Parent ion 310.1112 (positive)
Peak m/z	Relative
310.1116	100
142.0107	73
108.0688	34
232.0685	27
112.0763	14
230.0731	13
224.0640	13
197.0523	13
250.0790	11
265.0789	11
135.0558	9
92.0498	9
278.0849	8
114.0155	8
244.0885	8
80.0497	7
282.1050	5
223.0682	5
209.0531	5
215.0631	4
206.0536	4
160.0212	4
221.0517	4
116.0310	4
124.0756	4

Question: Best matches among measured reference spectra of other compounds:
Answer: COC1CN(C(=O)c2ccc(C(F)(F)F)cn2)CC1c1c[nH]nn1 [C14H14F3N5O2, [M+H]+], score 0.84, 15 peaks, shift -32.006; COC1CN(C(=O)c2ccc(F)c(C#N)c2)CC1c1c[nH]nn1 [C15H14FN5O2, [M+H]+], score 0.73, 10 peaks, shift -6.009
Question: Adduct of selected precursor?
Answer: [M+H]+
Question: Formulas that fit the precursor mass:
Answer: C13H13F2N5O2 (+0.6 ppm), C14H17FN3O2P (-1.0 ppm), C18H16ClN3 (+2.1 ppm), C16H12FN5O (+4.3 ppm), C12H21Cl2N3O2 (+9.2 ppm); 42 CHNOPSFCl formulas within 10 ppm
Question: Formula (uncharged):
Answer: C13H13F2N5O2
Question: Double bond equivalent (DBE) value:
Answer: 9
Question: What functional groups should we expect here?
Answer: amide; methoxy; pyridine; pyrrolidine; aryl fluoride
Question: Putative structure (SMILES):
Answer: COC1CN(C(=O)c2ncc(F)cc2F)CC1c1c[nH]nn1
Question: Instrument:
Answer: Bruker timsTOF Pro 2
Question: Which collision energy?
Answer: 20 eV
Question: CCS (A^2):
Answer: 163.2
